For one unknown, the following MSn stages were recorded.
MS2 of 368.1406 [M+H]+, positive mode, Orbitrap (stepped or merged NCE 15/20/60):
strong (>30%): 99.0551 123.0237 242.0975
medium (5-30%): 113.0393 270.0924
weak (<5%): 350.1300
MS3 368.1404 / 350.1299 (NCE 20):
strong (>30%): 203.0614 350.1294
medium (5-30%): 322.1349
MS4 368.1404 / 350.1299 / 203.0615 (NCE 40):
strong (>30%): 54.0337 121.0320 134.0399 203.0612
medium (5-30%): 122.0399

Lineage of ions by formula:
C20H19FN3O3+, minus H2O gives C20H17FN3O2+
Give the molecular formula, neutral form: C20H18FN3O3. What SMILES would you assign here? Cc1cc(NC(=O)C(Cc2ccccc2)NC(=O)c2cccc(F)c2)no1.
